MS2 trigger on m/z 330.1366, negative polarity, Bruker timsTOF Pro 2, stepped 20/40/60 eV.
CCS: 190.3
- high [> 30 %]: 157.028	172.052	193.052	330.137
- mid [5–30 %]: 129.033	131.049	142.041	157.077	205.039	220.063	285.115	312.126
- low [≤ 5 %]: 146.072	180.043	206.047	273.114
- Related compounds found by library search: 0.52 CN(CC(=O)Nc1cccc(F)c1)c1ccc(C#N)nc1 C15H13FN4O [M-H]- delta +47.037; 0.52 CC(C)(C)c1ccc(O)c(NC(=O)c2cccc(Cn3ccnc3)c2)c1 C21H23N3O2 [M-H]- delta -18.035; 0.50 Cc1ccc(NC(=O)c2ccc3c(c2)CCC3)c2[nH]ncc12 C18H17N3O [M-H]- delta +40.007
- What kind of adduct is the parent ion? [M-H]-
- What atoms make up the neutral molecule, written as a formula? C19H17N5O
- Ion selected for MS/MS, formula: C19H16N5O-
- What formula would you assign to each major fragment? 312.126 C19H14N5-; 285.115 C18H13N4-; 193.052 C11H5N4-; 172.052 C9H6N3O-; 157.028 C8H3N3O-
- Annotation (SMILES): CNc1ccc(C#N)cc1NC(=O)c1cnn(Cc2ccccc2)c1
